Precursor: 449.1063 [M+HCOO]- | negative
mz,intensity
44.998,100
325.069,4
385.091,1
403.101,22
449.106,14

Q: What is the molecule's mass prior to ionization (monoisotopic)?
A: 404.1094
Q: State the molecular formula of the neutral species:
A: C21H21FO5S
Q: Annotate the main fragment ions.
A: 403.101 C21H20FO5S-
Q: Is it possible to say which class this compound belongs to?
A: Carbohydrates and carbohydrate conjugates
Q: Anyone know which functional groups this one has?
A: alcohol, benzene ring, thiophene, aryl fluoride
Q: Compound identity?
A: Ipragliflozin
Q: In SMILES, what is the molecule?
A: OCC1OC(c2ccc(F)c(Cc3cc4ccccc4s3)c2)C(O)C(O)C1O
Q: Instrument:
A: Orbitrap ID-X
Q: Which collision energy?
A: NCE 15%
